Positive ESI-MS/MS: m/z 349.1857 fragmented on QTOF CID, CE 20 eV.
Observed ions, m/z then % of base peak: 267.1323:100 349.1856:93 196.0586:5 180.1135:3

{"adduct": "[M+H]+", "candidate_formulas": "C15H23F3N4O2 (+3.2 ppm), C10H24ClF3N8 (+5.7 ppm), C14H25FN4O5 (-7.1 ppm), C10H26F2N6O3S (+8.4 ppm); 41 CHNOPSFCl formulas within 10 ppm", "formula": "C15H23F3N4O2", "precursor_ion": "C15H24F3N4O2+", "fragments": "267.1323 C11H18F3N2O2+; 196.0586 C7H9F3NO2+; 180.1135 C9H14N3O+", "smiles": "Cc1nccn1CC(C)CNC(=O)N1CCC(O)(C(F)(F)F)CC1"}
